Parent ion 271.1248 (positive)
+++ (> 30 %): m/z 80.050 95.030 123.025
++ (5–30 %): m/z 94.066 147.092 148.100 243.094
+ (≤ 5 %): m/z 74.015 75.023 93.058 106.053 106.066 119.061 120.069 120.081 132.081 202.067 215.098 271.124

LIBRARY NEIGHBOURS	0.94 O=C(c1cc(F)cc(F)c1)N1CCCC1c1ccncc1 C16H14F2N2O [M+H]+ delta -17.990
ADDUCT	[M+H]+
NEUTRAL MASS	270.1168
CANDIDATE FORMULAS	C16H15FN2O (+2.5 ppm), C10H17F3N2O3 (-5.9 ppm), C12H24Cl2O2 (+8.1 ppm); 24 CHNOPSFCl formulas within 10 ppm
FORMULA	C16H15FN2O
GROUPS	amide, benzene ring, pyridine, pyrrolidine, aryl fluoride
NAME	4-[1-(3-fluorobenzoyl)pyrrolidin-2-yl]pyridine
SMILES	C1CCN(C(=O)c2cccc(F)c2)C1c1ccncc1
INSTRUMENT	Bruker timsTOF Pro 2
COLLISION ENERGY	40 eV
CCS	167.0
